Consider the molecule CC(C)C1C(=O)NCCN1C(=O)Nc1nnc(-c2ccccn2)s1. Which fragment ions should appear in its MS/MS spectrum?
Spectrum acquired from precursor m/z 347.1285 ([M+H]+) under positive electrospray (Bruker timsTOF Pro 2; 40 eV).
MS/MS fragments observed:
**minor** 99.0562 [C4H7N2O+]	105.0456 [C6H5N2+]
**moderate** 87.0559 [C3H7N2O+]	98.0971 [C6H12N+]	115.1234 [C6H15N2+]	141.1031 [C7H13N2O+]	179.0387 [C7H7N4S+]
**major** 205.0186 [C8H5N4OS+]
